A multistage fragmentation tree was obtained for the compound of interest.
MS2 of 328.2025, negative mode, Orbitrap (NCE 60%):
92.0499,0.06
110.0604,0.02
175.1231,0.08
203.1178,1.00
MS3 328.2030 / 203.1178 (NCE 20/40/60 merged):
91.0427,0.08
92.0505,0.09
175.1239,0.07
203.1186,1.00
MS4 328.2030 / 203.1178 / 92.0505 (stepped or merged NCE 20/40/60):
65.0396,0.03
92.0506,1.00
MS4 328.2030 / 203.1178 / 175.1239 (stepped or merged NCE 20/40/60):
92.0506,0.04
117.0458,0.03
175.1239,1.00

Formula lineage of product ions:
C19H26N3O2-, minus C7H11NO gives C12H15N2O-, minus C6H9NO gives C6H6N-
C19H26N3O2-, minus C7H11NO gives C12H15N2O-, minus CO gives C11H15N2-
1. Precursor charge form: [M-H]-
2. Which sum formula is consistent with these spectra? C19H27N3O2
3. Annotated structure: C1CCN(C(=O)c2cccc(NC(=O)NC3CCCCC3)c2)CC1
4. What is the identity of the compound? N-cyclohexyl-N'-[3-(1-piperidinylcarbonyl)phenyl]urea
